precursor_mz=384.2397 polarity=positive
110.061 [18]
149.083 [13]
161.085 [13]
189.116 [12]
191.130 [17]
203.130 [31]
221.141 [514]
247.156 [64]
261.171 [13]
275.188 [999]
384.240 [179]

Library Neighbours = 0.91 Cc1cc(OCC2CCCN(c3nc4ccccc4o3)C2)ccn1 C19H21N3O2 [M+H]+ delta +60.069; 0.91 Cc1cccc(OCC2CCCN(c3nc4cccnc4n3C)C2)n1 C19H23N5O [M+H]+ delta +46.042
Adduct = [M+H]+
Neutral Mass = 383.2321
Candidate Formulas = C21H29N5O2 (+0.8 ppm), C18H35F2NO3S (+4.8 ppm), C15H31F2N5O4 (-5.2 ppm), C18H30F5N3 (-9.3 ppm); 34 CHNOPSFCl formulas within 10 ppm
Formula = C21H29N5O2
Rdbe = 10
Smiles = Cc1cnccc1OC1CCN(c2cc(N3CCCC(CO)C3)ncn2)CC1
Instrument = Bruker timsTOF Pro 2
Collision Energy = 20/40/60 eV combined
Ccs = 203.6
